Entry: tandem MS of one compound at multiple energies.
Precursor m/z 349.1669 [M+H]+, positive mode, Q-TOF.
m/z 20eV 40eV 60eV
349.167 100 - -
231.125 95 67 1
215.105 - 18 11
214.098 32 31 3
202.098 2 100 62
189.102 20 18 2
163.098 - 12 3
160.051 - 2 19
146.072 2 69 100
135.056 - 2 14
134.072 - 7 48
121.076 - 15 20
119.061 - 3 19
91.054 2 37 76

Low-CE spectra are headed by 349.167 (C20H21N4O2+); high-CE spectra are headed by 146.072 (C8H8N3+).
Q: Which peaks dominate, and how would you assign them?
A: 231.125 C12H15N4O+; 189.102 C11H13N2O+; 163.098 C8H11N4+; 146.072 C8H8N3+; 135.056 C7H7N2O+; 121.076 C7H9N2+; 119.061 C7H7N2+; 91.054 C7H7+
Q: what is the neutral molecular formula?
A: C20H20N4O2
Q: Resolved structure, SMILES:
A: C1(C(=O)Nc2ccc(NCc3noc(Cc4ccccc4)n3)cc2)CC1
Q: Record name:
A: N-(4-{[(5-benzyl-1,2,4-oxadiazol-3-yl)methyl]amino}phenyl)cyclopropanecarboxamide
